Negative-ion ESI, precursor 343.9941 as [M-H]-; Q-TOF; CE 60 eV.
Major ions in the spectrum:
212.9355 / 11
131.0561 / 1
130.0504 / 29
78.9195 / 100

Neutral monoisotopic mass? 345.0012. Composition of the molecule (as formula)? C13H13BrFNO4. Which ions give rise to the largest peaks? 212.9355 C8H3BrFO-, 130.0504 C5H8NO3-, 78.9195 Br-. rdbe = 7. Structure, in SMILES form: O=C(O)C1COCCN1C(=O)Cc1ccc(F)c(Br)c1.
